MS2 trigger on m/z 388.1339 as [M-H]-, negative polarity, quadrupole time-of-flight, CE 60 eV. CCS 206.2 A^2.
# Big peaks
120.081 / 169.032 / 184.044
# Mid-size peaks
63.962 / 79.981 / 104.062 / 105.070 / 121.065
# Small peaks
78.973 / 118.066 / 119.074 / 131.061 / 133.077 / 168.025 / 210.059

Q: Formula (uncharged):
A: C19H23N3O4S
Q: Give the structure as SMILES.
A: Cc1ccc(S(=O)(=O)N2CCN(Cc3ncccc3C(=O)O)CC2)cc1C
